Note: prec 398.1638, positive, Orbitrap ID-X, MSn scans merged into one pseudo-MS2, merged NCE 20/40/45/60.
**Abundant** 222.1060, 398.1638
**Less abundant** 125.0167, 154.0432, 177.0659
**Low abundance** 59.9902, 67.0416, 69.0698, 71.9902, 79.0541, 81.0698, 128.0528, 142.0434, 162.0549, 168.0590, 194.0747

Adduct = [M+H]+
Neutral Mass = 397.1572
Precursor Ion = C20H24N5O2S+
Formula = C20H23N5O2S
Groups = methoxy, benzene ring, piperidine, pyrimidine
Smiles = n1(CC2CCN(c3nnc(C4CC4)s3)CC2)cnc2cc(OC)ccc2c1=O
Name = 3-{[1-(5-cyclopropyl-1,3,4-thiadiazol-2-yl)piperidin-4-yl]methyl}-7-methoxy-3,4-dihydroquinazolin-4-one
